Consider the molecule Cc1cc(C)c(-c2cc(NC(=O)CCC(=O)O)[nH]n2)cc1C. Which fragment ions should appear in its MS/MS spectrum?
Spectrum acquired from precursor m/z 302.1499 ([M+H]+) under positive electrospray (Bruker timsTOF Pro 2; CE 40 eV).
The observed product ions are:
30-100%: [238.1343 [C15H16N3+] 202.1345 [C12H16N3+]]
5-30%: [256.1444 [C15H18N3O+] 158.0965 145.0888 160.1125 284.1400 [C16H18N3O2+]]
0-5%: [185.1078 [C12H13N2+] 119.0861 [C9H11+]]
CCS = 178.1
